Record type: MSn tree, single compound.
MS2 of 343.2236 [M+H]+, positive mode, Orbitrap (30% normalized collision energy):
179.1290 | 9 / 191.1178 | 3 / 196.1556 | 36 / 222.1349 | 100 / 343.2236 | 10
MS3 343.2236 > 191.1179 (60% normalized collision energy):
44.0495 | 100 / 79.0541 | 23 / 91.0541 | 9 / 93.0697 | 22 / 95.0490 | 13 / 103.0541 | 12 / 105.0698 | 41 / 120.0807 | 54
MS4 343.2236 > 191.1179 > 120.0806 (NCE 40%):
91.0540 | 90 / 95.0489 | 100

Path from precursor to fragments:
C18H27N6O+ -(C7H12N4)-> C11H15N2O+ -(C3H5NO)-> C8H10N+
FORMULA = C18H26N6O
SMILES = Cc1cc(N(C)C)nc(NCCNC(=O)Nc2ccc(C)c(C)c2)n1
